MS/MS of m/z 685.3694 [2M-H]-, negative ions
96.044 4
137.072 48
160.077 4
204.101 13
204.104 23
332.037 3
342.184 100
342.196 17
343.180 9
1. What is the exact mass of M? 343.1896
2. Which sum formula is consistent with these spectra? C19H25N3O3
3. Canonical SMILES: Cc1n[nH]c(C)c1C1COCCN1C(=O)c1ccc(C(C)C)cc1O
4. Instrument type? Bruker timsTOF Pro 2
5. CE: stepped 20/40/60 eV
6. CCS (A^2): 256.4
